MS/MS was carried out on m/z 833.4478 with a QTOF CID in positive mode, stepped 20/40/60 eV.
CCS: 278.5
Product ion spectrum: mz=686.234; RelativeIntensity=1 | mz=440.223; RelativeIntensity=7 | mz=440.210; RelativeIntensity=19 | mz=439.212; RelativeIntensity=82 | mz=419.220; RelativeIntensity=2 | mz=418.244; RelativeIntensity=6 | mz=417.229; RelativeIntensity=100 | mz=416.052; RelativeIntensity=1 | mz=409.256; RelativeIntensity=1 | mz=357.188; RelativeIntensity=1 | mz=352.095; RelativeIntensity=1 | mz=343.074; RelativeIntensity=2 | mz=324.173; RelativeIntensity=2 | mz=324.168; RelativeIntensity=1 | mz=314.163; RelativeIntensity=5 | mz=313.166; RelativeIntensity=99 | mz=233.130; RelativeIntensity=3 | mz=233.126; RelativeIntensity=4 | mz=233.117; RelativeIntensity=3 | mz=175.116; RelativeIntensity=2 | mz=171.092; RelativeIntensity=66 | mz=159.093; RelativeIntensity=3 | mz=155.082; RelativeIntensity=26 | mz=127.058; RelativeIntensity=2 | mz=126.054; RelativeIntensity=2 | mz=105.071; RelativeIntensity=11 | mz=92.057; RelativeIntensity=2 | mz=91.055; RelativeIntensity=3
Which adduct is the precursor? [2M+H]+. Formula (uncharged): C25H28N4O2. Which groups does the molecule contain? amide, lactam, benzene ring, pyrazole. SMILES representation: CC(c1ccccc1)N1CC(C(=O)N(C)Cc2cnn(Cc3ccccc3)c2)CC1=O. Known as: N-[(1-benzyl-1H-pyrazol-4-yl)methyl]-N-methyl-5-oxo-1-(1-phenylethyl)pyrrolidine-3-carboxamide.
